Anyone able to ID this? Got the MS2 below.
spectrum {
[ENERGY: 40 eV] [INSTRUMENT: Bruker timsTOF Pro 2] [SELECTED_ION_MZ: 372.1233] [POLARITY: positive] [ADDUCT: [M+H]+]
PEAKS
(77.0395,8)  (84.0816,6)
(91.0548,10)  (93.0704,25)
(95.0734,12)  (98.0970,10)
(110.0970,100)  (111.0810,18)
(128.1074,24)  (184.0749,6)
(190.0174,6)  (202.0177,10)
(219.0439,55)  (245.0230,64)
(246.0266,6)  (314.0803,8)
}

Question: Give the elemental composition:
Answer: C18H18ClN5O2
Question: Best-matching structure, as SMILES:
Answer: CC1(C)OCC2CC21NC(=O)Nc1ccn(-c2ccc(Cl)cc2C#N)n1
